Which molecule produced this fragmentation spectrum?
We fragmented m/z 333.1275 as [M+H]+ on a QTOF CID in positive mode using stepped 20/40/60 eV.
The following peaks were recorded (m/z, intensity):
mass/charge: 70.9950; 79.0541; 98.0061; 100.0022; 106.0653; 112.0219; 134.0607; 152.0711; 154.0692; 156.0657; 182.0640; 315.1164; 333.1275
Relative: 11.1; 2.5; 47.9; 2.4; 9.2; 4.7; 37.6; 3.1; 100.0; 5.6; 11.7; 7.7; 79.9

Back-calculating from [M+H]+, 333.1275 - 1.0073 yields a neutral mass of 332.1202 Da.
With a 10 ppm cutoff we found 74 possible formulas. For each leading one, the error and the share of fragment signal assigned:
C10H20N8OS2 +0.2 ppm, 97%
C14H21FN2O4S -1.2 ppm, 96%
C8H22FN6O3PS +2.0 ppm, 79%
C17H20N2O3S +2.3 ppm, 99%
C12H21ClN6OS +4.9 ppm, 99%
The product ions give C17H20N2O3S and C12H21ClN6OS the same support; formula: C17H20N2O3S (+2.3 ppm, RDBE 9).
Observed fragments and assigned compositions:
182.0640 C9H12NOS+, loss of C8H9NO2
154.0692 C8H12NS+, loss of C9H9NO3
134.0607 C8H8NO+, loss of C9H13NO2S
106.0653 C7H8N+, loss of C10H13NO3S
98.0061 C4H4NS+, loss of C13H17NO3
This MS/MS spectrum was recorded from Cc1ccc(C(=O)O)cc1NC(=O)Cc1csc(C(C)(C)C)n1, which has the formula C17H20N2O3S.
